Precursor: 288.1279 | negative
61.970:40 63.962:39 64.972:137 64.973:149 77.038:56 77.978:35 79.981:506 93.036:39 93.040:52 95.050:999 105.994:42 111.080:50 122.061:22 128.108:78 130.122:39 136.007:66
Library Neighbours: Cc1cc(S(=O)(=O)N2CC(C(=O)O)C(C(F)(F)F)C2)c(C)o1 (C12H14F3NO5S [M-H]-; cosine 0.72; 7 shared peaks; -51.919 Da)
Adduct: [M-H]-
Formula: C13H23NO4S
Precursor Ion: C13H22NO4S-
Fragments: 136.007 C3H6NO3S-, 128.108 C7H14NO-, 111.080 C7H11O-, 95.050 C6H7O-, 79.981 H2NO2S-, 77.038 C6H5-, 64.972 HO2S-, 61.970 NOS-
Rdbe: 3
Smiles: c1(C)oc(C)cc1S(=O)(=O)NC(CCO)C(C)(C)C
Name: N-(1-hydroxy-4,4-dimethylpentan-3-yl)-2,5-dimethylfuran-3-sulfonamide
Instrument: Bruker timsTOF Pro 2
Collision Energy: 60 eV
Ccs: 166.1
